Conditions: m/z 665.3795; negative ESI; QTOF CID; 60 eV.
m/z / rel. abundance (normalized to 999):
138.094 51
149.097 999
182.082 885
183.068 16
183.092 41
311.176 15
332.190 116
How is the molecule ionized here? [2M-H]-. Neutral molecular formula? C19H27NO4. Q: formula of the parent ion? C38H53N2O8-. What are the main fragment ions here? 182.082 C9H12NO3-, 149.097 C10H13O-, 138.094 C8H12NO-. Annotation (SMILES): CC(C)(C)c1ccc(OCCC(=O)N2CCC(C(=O)O)CC2)cc1. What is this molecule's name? 1-[3-(4-tert-butylphenoxy)propanoyl]piperidine-4-carboxylic acid.
